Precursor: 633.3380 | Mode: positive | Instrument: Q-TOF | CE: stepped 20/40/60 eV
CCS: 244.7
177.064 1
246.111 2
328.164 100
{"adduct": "[2M+Na]+", "formula": "C16H23N3O3", "fragments": "328.164 C16H23N3NaO3+", "smiles": "C1(C(=O)O)CCN(C(=O)CCn2cc(C)cn2)C2CCCC12"}
